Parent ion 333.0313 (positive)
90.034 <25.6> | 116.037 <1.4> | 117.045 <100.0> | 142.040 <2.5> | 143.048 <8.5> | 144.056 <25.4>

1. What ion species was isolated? [M+H]+
2. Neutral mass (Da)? 332.0232
3. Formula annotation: C15H10Cl2N4O
4. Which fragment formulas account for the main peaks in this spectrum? 144.056 C8H6N3+; 90.034 C6H4N+
5. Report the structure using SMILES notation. c1cc(C(=O)Nc2cc(Cl)ccc2Cl)nc(-n2cccn2)c1
6. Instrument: Bruker timsTOF Pro 2
7. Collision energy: 60 eV
8. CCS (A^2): 175.1
